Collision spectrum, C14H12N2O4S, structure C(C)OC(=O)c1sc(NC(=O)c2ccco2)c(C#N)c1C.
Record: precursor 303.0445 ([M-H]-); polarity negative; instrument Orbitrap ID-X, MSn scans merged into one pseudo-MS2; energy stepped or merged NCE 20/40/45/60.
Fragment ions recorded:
Ion m/z | 41.003 | 49.008 | 57.975 | 65.014 | 67.019 | 107.991 | 135.002 | 136.010 | 137.018 | 159.019 | 162.997 | 201.012 | 202.020 | 229.007 | 230.015 | 231.023 | 275.013 | 303.044
abundance | 2 | 2 | 9 | 5 | 11 | 4 | 11 | 28 | 3 | 4 | 8 | 2 | 5 | 2 | 8 | 51 | 7 | 100
